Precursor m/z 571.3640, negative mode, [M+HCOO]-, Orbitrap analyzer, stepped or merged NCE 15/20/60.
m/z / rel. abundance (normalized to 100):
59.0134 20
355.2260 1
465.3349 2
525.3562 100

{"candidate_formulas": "C33H50O5 (-0.1 ppm), C19H44F6N10 (+0.6 ppm), C28H51ClF4N2 (-3.6 ppm); 48 CHNOPSFCl formulas within 5 ppm", "formula": "C33H50O5", "precursor_ion": "C34H51O7-", "fragments": "525.3562 C33H49O5-; 59.0134 C2H3O2-", "diagnostic_ions": "59.0134 = acetate or sugar cross-ring ion", "class": "Triterpenoids", "np_class": "Terpenoids > Triterpenoids > Lanostane, Tirucallane and Euphane triterpenoids", "smiles": "CC1(C)C(OC(C)=O)CCC2(C)C3=CCC4(C)C(C(CCC(=C)C(C)C)C(=O)O)C(O)CC4(C)C3=CCC21", "name": "dehydropachymic acid"}
